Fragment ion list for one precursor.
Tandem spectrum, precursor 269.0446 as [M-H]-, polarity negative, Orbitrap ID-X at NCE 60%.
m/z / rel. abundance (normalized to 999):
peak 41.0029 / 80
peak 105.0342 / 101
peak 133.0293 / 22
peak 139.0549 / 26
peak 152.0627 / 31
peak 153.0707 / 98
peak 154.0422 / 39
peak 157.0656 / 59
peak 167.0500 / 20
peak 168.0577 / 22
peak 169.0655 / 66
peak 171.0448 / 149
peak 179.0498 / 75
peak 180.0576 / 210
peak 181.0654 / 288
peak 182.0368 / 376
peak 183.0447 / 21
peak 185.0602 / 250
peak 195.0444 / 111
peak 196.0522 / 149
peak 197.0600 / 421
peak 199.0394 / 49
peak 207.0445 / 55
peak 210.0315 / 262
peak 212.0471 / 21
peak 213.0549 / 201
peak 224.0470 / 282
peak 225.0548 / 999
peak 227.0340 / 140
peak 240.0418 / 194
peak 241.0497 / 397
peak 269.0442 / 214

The [M-H]- assignment implies a neutral mass of 269.0446 + 1.0073 = 270.0519 Da.
We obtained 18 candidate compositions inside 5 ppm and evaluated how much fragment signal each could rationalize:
C10H11ClN4O3 -0.3 ppm, 76%
C13H12F2O2S -2.7 ppm, 95%
C15H10O5 -3.5 ppm, 100%
C7H12ClFN4O4 -4.6 ppm, 90%
Note: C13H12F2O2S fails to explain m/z 207.0445, but C15H10O5 accounts for it as C14H7O2-.
The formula C15H10O5 best accounts for the observed fragments, at -3.5 ppm and RDBE 11.
My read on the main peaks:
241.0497 C14H9O4-, loss of carbon monoxide (CO)
225.0548 C14H9O3-, loss of CO2
224.0470 C14H8O3-, loss of CHO2
210.0315 C13H6O3-, loss of C2H3O2
197.0600 C13H9O2-, loss of C2O3
185.0602 C12H9O2-, loss of C3O3
182.0368 C12H6O2-, loss of C3H3O3
181.0654 C13H9O-, loss of C2O4
180.0576 C13H8O-, loss of C2HO4
On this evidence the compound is emodin (C15H10O5), SMILES Cc1cc(O)c2c(c1)C(=O)c1cc(O)cc(O)c1C2=O.
Biosynthesis-based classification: Polyketides / Polycyclic aromatic polyketides
Has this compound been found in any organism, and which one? Senna alata, Cassia javanica and others
